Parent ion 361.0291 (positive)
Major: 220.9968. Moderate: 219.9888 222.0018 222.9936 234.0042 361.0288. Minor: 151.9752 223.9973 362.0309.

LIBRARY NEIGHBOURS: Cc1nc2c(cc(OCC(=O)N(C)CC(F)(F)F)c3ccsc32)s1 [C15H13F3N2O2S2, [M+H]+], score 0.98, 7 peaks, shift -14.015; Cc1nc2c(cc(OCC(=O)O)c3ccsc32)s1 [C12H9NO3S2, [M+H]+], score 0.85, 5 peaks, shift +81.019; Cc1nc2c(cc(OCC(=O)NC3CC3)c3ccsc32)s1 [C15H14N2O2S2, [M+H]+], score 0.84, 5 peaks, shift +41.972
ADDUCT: [M+H]+
FORMULA: C14H11F3N2O2S2
FRAGMENTS: 234.0042 C11H8NOS2+; 219.9888 C10H6NOS2+
SMILES: Cc1nc2c(cc(OCC(=O)NCC(F)(F)F)c3ccsc32)s1
INSTRUMENT: Bruker timsTOF Pro 2
COLLISION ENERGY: 40 eV
CCS: 175.1
